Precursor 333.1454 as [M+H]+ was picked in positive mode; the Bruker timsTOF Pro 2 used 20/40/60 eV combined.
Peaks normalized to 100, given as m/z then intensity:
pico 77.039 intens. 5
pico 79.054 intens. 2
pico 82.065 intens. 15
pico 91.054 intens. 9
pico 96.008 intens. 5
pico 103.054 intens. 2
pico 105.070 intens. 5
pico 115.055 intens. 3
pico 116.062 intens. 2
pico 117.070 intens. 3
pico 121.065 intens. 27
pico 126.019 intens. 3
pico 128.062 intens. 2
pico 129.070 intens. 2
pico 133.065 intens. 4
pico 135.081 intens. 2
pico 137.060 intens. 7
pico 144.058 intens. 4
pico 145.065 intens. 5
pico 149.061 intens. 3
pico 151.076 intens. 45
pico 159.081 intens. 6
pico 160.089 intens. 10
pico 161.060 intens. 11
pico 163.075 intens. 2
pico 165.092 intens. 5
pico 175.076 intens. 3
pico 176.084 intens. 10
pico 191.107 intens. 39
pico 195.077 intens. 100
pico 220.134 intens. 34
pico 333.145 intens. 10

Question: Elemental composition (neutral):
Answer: C17H20N2O5
Question: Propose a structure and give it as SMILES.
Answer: C1CCC(c2ccc(OC)cc2OC)N1Cc1nc(C(=O)O)co1
